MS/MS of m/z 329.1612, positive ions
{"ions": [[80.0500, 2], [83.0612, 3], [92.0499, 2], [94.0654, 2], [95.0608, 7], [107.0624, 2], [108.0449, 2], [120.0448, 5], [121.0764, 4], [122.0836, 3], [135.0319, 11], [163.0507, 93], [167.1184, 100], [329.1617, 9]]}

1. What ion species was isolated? [M+H]+
2. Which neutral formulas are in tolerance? C17H20N4O3 (+1.2 ppm), C13H25FO8 (+1.8 ppm), C12H18F2N8O (-9.9 ppm); 46 CHNOPSFCl formulas within 10 ppm
3. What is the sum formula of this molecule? C17H20N4O3
4. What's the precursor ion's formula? C17H21N4O3+
5. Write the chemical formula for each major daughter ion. 167.1184 C9H15N2O+; 163.0507 C8H7N2O2+; 95.0608 C5H7N2+
6. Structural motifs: aniline nitrogen; benzene ring; pyrazole
7. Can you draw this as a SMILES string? Cn1nccc1C1OCCCC1CNc1ccc2oc(=O)[nH]c2c1
8. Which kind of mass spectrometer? Bruker timsTOF Pro 2
9. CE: 20/40/60 eV combined
10. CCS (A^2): 180.0
